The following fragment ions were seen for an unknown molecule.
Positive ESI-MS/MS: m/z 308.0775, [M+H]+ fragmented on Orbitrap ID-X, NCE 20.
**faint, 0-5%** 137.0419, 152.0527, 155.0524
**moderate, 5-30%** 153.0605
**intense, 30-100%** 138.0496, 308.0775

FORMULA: C15H17NO2S2
SMILES: Cc1ccc(S(C)=NS(=O)(=O)c2ccc(C)cc2)cc1
